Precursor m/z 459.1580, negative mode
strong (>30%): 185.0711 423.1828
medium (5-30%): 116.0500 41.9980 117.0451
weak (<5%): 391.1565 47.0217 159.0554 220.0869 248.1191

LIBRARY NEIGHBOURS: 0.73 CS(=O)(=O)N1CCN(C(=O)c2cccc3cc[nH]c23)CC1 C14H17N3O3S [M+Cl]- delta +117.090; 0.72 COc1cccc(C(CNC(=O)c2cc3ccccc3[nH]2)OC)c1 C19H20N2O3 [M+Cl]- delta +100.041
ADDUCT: [M+Cl]-
NEUTRAL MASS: 424.1899
FORMULA: C26H24N4O2
FRAGMENTS: 185.0711 C11H9N2O-, 116.0500 C8H6N-, 41.9980 CNO-
SMILES: COCCn1c(C(=O)NC(c2ccccc2)c2nc3ccccc3[nH]2)cc2ccccc21
INSTRUMENT: Orbitrap ID-X
COLLISION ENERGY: NCE 15/20/60 merged
